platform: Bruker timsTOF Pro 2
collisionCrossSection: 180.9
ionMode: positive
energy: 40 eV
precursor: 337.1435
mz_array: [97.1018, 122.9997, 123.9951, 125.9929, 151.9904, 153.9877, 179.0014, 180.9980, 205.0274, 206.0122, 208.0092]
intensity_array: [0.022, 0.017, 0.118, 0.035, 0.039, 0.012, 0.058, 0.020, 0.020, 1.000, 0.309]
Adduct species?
[M+H]+
Formula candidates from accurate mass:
C14H20N6O2S (-1.8 ppm), C16H21ClN4O2 (+2.7 ppm), C9H23F2N4O5P (-3.5 ppm), C13H24F4O3S (-6.0 ppm); 63 CHNOPSFCl formulas within 10 ppm
Give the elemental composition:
C16H21ClN4O2
MS2 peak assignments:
206.0122 C9H5ClN3O+; 151.9904 C7H3ClNO+; 123.9951 C6H3ClN+
Proposed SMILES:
CCC(NC(=O)c1cc(Cl)ccc1-n1cncn1)C(O)C(C)C
